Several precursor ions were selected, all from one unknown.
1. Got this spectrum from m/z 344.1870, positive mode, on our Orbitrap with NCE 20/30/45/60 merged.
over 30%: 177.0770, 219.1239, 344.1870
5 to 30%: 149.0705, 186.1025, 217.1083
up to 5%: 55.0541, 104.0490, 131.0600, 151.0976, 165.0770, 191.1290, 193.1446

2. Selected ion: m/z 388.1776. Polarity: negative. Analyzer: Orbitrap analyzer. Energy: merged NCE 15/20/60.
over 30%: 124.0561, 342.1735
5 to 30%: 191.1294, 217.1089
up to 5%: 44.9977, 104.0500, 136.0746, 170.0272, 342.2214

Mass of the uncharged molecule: 343.1797 from 344.1870 as [M+H]+; 343.1794 from 388.1776 as [M+HCOO]-.
Q: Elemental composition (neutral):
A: C18H22FN5O
Q: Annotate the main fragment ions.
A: from the [M+H]+ precursor, 219.1239 C11H15N4O+; 217.1083 C11H13N4O+; 177.0770 C8H9N4O+; 149.0705 C8H9N2O+
Q: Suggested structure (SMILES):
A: c1(N2CCCC2)nc(C)c(NC(=O)Nc2ccc(C)c(F)c2)c(C)n1
